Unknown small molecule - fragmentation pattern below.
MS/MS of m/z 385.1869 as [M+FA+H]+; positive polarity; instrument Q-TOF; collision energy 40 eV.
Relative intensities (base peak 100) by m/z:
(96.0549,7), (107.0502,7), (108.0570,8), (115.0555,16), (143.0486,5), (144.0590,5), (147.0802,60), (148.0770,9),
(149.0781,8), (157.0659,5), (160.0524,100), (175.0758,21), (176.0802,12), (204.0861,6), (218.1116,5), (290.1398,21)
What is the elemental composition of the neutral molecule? C19H22N4O2. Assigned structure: CCc1ccccc1N1CC(C(=O)N2CCCc3n[nH]cc32)CC1=O.
